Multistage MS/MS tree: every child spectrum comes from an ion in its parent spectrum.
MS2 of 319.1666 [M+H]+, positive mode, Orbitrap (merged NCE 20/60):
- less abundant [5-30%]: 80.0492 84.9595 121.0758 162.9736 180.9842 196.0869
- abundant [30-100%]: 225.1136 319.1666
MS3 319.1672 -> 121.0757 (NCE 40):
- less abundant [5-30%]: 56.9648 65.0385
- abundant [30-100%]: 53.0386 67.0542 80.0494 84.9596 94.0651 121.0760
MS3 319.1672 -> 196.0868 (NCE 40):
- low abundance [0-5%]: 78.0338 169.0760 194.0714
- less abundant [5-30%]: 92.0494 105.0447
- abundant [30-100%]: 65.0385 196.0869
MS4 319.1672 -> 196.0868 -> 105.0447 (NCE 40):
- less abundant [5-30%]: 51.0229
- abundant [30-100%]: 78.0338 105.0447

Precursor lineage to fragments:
C18H19N6+ -(C11H10N4)-> C7H9N2+
C18H19N6+ -(C6H9N3)-> C12H10N3+ -(C6H5N)-> C6H5N2+
formula: C18H18N6
smiles: c1cncc(-c2nc3c(c(N4CCc5cn[nH]c5C4)n2)CCC3)c1
